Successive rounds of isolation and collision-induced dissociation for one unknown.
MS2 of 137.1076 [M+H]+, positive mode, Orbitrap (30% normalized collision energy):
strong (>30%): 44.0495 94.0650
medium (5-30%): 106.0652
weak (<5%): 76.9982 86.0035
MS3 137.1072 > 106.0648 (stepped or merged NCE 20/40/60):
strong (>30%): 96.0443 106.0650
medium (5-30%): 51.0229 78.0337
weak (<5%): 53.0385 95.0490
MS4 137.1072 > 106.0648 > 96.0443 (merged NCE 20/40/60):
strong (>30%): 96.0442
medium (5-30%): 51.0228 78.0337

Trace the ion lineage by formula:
C8H13N2+ -(CH5N)-> C7H8N+
Q: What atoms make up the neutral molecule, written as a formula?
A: C8H12N2
Q: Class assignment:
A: Amines
Q: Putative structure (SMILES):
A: c1ccnc(CCNC)c1
Q: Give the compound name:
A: betahistine
Q: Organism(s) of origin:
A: Caenorhabditis elegans
